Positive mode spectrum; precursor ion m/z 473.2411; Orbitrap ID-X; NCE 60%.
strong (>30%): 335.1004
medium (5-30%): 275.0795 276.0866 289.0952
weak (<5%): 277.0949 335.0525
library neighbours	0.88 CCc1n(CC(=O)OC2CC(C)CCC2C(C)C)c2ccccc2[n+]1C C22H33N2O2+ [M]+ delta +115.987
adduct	[M]+
formula	C27H32F3N2O2+
smiles	CC1CCC(C(C)C)C(OC(=O)Cn2c(-c3cccc(C(F)(F)F)c3)[n+](C)c3ccccc32)C1
